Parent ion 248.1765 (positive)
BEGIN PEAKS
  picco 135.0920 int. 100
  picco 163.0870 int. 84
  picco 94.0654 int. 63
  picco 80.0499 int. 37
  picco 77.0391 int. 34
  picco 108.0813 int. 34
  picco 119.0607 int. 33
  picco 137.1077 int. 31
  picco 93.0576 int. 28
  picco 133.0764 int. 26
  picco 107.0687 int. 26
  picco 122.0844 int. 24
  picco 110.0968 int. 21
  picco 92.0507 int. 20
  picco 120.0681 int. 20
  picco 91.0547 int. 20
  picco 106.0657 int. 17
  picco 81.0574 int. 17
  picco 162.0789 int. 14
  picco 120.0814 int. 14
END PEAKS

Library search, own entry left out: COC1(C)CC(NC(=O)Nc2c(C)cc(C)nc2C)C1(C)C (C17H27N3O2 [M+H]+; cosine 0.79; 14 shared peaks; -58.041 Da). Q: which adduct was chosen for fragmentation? [M+H]+. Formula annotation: C14H21N3O. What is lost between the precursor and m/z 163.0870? C5H11N. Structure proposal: C(=O)(Nc1c(C)cc(C)nc1C)NC1CCCC1. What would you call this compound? 3-cyclopentyl-1-(2,4,6-trimethylpyridin-3-yl)urea. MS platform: Bruker timsTOF Pro 2. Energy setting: 60 eV.
